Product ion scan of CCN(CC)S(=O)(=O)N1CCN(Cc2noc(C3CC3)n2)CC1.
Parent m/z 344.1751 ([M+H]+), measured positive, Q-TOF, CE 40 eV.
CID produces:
m/z 85.0764 115 | 86.0967 255 | 96.0560 45 | 97.0765 564 | 99.0921 815 | 136.0432 82 | 139.0987 94 | 149.0384 52 | 161.0381 81 | 163.0542 1000 | 164.0832 90 | 203.0605 360 | 207.1250 179 | 234.1277 131
